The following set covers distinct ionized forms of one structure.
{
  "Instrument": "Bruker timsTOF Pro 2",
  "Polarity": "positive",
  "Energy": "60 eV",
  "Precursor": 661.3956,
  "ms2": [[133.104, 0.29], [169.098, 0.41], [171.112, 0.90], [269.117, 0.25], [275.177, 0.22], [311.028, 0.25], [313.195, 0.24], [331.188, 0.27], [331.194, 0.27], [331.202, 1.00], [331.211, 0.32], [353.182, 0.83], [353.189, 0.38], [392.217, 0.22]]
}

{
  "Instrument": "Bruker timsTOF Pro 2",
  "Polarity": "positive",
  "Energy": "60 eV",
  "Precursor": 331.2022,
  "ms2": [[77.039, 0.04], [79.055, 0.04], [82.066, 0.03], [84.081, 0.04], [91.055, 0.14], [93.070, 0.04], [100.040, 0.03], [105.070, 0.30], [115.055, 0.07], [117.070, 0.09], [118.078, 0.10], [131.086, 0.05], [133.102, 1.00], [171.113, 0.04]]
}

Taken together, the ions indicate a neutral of 330.1942 from 661.3956 as [2M+H]+; 330.1949 from 331.2022 as [M+H]+.
1. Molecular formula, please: C19H26N2O3
2. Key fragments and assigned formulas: from the [2M+H]+ precursor, 275.177 C16H23N2O2+, 169.098 C8H13N2O2+, 133.104 C10H13+
3. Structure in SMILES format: Cc1cc(C)c(CC(=O)N2CCC(CN3CCOC3=O)C2)c(C)c1
4. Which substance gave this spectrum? 3-({1-[2-(2,4,6-trimethylphenyl)acetyl]pyrrolidin-3-yl}methyl)-1,3-oxazolidin-2-one
